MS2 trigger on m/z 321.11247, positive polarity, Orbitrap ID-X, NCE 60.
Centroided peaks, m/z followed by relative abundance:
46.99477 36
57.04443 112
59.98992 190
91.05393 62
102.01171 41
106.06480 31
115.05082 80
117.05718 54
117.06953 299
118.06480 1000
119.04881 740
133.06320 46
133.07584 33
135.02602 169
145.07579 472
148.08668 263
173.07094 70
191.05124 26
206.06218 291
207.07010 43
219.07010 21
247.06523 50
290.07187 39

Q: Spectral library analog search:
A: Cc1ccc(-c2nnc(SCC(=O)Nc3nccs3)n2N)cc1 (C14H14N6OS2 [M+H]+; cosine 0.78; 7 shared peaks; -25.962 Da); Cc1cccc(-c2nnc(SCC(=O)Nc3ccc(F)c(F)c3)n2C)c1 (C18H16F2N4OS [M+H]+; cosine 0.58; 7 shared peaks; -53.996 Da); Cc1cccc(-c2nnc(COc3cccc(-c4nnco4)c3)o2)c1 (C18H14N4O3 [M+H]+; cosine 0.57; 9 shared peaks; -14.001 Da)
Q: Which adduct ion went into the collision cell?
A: [M+H]+
Q: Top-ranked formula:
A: C13H16N6O2S
Q: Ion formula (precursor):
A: C13H17N6O2S+
Q: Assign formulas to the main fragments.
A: 247.06523 C11H11N4OS+; 207.07010 C9H11N4S+; 91.05393 C7H7+; 59.98992 CH2NS+; 57.04443 C2H5N2+
Q: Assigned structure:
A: CNC(=O)NC(=O)CSc1nnc(-c2ccc(C)cc2)n1N
